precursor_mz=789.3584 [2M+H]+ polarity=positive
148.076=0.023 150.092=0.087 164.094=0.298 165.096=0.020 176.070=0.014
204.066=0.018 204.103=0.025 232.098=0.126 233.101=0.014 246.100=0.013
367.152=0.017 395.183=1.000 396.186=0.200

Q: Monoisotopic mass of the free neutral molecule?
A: 394.1753
Q: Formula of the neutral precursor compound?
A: C20H22N6O3
Q: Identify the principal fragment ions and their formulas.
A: 395.183 C20H23N6O3+, 164.094 C7H10N5+, 150.092 C9H12NO+
Q: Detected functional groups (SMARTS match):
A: lactam, benzene ring
Q: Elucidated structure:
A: CCNc1cnc(-c2noc(C3CC(=O)N(c4ccccc4OCC)C3)n2)cn1
Q: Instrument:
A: Bruker timsTOF Pro 2
Q: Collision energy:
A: 40 eV
Q: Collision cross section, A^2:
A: 268.4
